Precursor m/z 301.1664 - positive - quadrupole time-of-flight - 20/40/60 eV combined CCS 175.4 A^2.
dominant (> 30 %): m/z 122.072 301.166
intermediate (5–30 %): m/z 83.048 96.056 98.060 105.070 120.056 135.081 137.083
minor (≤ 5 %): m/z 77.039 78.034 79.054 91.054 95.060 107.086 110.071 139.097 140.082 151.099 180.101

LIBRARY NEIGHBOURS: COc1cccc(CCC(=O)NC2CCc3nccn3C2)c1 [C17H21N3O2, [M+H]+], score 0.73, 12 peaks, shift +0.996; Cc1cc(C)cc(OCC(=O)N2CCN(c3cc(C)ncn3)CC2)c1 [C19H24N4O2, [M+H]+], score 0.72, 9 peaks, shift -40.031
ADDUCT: [M+H]+
NEUTRAL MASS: 300.1586
FORMULA: C16H20N4O2
FRAGMENTS: 137.083 C6H9N4+; 122.072 C6H8N3+; 120.056 C6H6N3+
SMILES: Cc1ccc(OCC(=O)NC2CCc3ncnn3C2)cc1C
